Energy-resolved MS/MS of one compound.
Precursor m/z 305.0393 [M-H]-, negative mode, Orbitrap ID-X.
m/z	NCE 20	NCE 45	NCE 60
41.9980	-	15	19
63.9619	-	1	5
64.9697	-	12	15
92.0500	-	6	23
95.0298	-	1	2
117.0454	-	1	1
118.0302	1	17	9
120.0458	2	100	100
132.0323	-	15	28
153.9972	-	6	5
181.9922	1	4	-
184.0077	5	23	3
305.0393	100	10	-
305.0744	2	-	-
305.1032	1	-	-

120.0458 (C7H6NO-) becomes the base peak at high energy, while 305.0393 (C14H10FN2O3S-) holds that role at low energy.
formula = C14H11FN2O3S
name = 2-[(4-fluorophenyl)methyl]-3,4-dihydro-2H-1lambda6,2,4-benzothiadiazine-1,1,3-trione
smiles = O=C1Nc2ccccc2S(=O)(=O)N1Cc1ccc(F)cc1
